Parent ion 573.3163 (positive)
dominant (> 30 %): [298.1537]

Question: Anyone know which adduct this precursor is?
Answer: [2M+Na]+
Question: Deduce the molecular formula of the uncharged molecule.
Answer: C15H21N3O2
Question: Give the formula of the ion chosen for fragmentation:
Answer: C30H42N6NaO4+
Question: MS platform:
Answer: Bruker timsTOF Pro 2
Question: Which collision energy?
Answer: 20 eV
Question: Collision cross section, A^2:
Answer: 234.2
